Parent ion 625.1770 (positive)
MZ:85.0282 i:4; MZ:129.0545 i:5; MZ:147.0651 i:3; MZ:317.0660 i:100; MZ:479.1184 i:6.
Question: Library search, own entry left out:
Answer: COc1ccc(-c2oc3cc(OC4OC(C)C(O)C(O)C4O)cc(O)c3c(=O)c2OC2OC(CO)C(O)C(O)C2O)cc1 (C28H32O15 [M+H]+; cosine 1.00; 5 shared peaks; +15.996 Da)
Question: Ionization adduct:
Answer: [M+H]+
Question: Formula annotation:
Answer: C28H32O16
Question: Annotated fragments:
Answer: 479.1184 C22H23O12+, 317.0660 C16H13O7+, 129.0545 C6H9O3+, 85.0282 C4H5O2+
Question: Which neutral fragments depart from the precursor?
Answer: C6H10O4 (an anhydro-deoxyhexose) to 479.1184
Question: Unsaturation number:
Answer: 13
Question: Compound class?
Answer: Flavonoid glycosides
Question: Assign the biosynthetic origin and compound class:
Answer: Shikimates and Phenylpropanoids; Flavonoids; Flavonols
Question: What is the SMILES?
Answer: COc1cc(-c2oc3cc(O)cc(O)c3c(=O)c2OC2OC(COC3OC(C)C(O)C(O)C3O)C(O)C(O)C2O)ccc1O
Question: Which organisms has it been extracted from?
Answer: Calendula officinalis, Ginkgo biloba, Artemisia capillaris and 44 more
Question: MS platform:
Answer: Orbitrap ID-X
Question: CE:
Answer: 15% (normalized)
